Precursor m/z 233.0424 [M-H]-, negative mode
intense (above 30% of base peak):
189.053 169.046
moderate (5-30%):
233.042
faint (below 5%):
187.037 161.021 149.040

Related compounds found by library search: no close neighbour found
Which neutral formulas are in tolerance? C8H6N6O3 (-2.0 ppm), C8H11F5S (-2.1 ppm), C16H10S (-2.8 ppm), C10H9F3O3 (-3.0 ppm), C7H10N2O7 (+3.7 ppm); 11 CHNOPSFCl formulas within 5 ppm
Based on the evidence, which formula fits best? C10H9F3O3
Main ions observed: 189.053 C9H8F3O-; 169.046 C9H7F2O-
Neutral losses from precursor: CO2 (carbon dioxide) to 189.053
Best-matching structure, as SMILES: FC(F)(F)c1cccc(C(C)(O)C(=O)O)c1
Which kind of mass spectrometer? Orbitrap ID-X
Energy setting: 20% (normalized)
